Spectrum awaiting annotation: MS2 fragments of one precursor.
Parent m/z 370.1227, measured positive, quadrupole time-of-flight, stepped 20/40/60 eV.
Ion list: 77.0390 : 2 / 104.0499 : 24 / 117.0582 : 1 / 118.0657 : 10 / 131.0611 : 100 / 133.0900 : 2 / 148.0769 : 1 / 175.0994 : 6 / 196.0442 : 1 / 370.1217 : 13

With [M+H]+ as the ion type, we get M = 370.1227 - 1.0073 = 369.1154.
104 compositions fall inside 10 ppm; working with C19H19N3O3S (+1.9 ppm; RDBE 12).
The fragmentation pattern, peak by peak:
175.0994 C11H13NO+, loss of C8H7N2O2S
131.0611 C8H7N2+, loss of C11H13NO3S
118.0657 C8H8N+, loss of C11H12N2O3S
104.0499 C7H6N+, loss of C12H14N2O3S
Fragment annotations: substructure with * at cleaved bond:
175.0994 *c1ccc2c(c1)CC(C)N2C(C)=O
131.0611 *Nc1ccc2[nH]ccc2c1
118.0657 *c1ccc2[nH]ccc2c1
Taken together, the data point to 1-acetyl-N-(1H-indol-5-yl)-2-methyl-2,3-dihydro-1H-indole-5-sulfonamide (C19H19N3O3S; CC(=O)N1c2ccc(S(=O)(=O)Nc3ccc4[nH]ccc4c3)cc2CC1C).
